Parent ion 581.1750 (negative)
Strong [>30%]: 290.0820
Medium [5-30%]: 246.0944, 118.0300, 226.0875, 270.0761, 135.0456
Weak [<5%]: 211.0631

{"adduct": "[2M-H]-", "formula": "C15H14FNO4", "fragments": "270.0761 C15H12NO4-, 226.0875 C14H12NO2-, 135.0456 C8H7O2-, 118.0300 C7H4NO-", "smiles": "CCc1cc(C)c(C(=O)Nc2cc(C(=O)O)ccc2F)o1", "name": "3-(5-ethyl-3-methylfuran-2-amido)-4-fluorobenzoic acid", "instrument": "Bruker timsTOF Pro 2", "collision_energy": "40 eV", "ccs": "230.1"}
